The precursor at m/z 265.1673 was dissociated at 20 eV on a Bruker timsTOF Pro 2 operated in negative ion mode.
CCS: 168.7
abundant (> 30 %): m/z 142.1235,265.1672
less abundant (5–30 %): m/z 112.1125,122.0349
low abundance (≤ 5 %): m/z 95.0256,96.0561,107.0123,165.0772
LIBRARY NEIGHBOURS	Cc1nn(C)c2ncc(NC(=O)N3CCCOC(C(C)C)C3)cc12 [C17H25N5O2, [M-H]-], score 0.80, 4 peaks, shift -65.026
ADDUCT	[M-H]-
CANDIDATE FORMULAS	C13H22N4O2 (+1.1 ppm), C10H23FN4O3 (-3.2 ppm), C8H23ClN8 (+4.3 ppm), C12H27ClN2O2 (-5.7 ppm); 6 CHNOPSFCl formulas within 10 ppm
FORMULA	C13H22N4O2
FRAGMENTS	165.0772 C7H9N4O-; 142.1235 C8H16NO-; 122.0349 C5H4N3O-; 112.1125 C7H14N-; 107.0123 C6H3O2-; 96.0561 C4H6N3-; 95.0256 C4H3N2O-
SMILES	CC(C)CC1COCCN1C(=O)Nc1cnn(C)c1
